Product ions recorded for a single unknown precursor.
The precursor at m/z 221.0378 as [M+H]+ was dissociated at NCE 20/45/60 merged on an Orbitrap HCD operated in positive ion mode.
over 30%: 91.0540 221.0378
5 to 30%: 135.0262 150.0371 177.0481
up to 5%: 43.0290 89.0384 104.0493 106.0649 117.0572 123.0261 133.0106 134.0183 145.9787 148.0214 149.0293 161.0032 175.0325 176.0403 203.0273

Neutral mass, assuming [M+H]+: 221.0378 - 1.0073 = 220.0305 Da.
Accurate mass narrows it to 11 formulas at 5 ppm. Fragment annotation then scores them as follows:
C10H8N2O2S -0.6 ppm, 95%
C8H10FO4P +2.0 ppm, 37%
C7H6F2N2O4 +4.4 ppm, 41%
Checked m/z 177.0481 again - fits C9H9N2S+ under C10H8N2O2S, nothing fits under C7H6F2N2O4.
The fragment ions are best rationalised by C10H8N2O2S (delta -0.6 ppm, RDBE 8).
Observed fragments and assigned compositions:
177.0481 C9H9N2S+, loss of carbon dioxide (CO2)
175.0325 C9H7N2S+, loss of formic acid (or H2O + CO) (CH2O2)
Proposed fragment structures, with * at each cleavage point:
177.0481 *c1ccc(-c2csc(N)n2)cc1
175.0325 *c1ccc(-c2csc(N)n2)cc1
Assigned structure Nc1nc(-c2ccc(C(=O)O)cc2)cs1; molecular formula C10H8N2O2S.
